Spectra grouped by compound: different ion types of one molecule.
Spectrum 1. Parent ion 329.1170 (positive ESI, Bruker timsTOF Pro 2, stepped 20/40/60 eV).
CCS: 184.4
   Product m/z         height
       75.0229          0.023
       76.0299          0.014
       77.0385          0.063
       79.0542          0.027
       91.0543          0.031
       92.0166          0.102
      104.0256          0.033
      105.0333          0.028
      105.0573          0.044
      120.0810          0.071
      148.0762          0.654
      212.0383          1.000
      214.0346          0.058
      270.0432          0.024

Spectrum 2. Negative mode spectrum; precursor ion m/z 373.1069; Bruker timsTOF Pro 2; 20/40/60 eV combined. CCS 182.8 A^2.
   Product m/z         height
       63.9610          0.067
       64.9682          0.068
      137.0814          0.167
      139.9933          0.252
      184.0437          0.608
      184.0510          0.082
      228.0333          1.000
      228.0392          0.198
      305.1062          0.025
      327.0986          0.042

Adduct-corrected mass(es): 328.1097 from 329.1170 as [M+H]+, 328.1087 from 373.1069 as [M+HCOO]-.
- Based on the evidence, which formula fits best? C14H20N2O5S
- Assign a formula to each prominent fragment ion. from the [M+HCOO]- precursor, 228.0333 C9H10NO4S-, 184.0437 C8H10NO2S-, 139.9933 C6H4O2S-, 64.9682 HO2S-, 63.9610 O2S-
- Give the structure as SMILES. CC(C)NC(=O)COC(=O)c1ccc(S(=O)(=O)N(C)C)cc1
- Name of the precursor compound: [(propan-2-yl)carbamoyl]methyl 4-(dimethylsulfamoyl)benzoate
